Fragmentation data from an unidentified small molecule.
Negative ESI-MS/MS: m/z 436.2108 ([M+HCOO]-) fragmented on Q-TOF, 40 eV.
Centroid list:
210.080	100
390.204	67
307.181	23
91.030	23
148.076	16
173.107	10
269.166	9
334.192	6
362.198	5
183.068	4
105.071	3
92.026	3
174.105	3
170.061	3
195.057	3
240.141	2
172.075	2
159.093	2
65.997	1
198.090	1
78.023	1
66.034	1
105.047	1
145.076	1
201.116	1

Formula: C21H25N7O
Smiles: Cc1ccc(C(=O)NCC23CCCC2CN(c2ccc4nnnn4n2)C3)c(C)c1
